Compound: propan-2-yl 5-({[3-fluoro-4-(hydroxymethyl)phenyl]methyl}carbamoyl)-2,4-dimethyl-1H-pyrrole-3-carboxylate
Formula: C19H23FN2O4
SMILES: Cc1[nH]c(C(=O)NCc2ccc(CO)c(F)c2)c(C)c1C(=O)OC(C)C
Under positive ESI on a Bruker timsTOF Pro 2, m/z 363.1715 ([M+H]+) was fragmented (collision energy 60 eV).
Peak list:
strong (>30%): 91.0547 [C7H7+] 109.0456 [C7H6F+] 111.0612 [C7H8F+] 166.0509
medium (5-30%): 83.0299 95.0298 [C6H4F+] 96.0374 [C6H5F+] 96.0816 [C6H10N+] 120.0452 122.0608 148.0401
weak (<5%): 75.0232 [C6H3+] 80.0499 81.0576 92.0499 [C6H6N+] 94.0662
